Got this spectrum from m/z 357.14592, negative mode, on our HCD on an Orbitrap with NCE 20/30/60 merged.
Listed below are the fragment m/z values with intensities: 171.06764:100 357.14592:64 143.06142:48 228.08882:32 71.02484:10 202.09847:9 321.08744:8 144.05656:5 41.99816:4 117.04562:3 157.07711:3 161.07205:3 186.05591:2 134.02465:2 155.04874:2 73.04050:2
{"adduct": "[M-H]-", "neutral_mass": "358.1542", "fragments": "228.08882 C11H10N5O-, 171.06764 C9H7N4-, 71.02484 C2H3N2O-", "formula": "C20H18N6O", "rdbe": "15", "class": "Indoles and derivatives / Tryptamines and derivatives", "smiles": "c1cc(C=NNC(=O)C(N)Cc2c[nH]c3ccccc23)cc2nccnc12", "name": "Rhosin"}
